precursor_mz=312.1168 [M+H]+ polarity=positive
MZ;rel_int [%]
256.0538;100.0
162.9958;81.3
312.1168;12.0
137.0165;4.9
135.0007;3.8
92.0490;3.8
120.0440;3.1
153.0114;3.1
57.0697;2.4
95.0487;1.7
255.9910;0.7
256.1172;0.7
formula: C17H17N3OS
precursor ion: C17H18N3OS+
fragments: 256.0538 C13H10N3OS+; 162.9958 C7H3N2OS+; 137.0165 C6H5N2S+; 135.0007 C6H3N2S+; 92.0490 C6H6N+
diagnostic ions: 57.0697 = butyl cation
smiles: c1cccc(C(C)CC)c1NC(=O)c1ccc2nsnc2c1
instrument: Orbitrap ID-X
collision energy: merged NCE 20/30/60
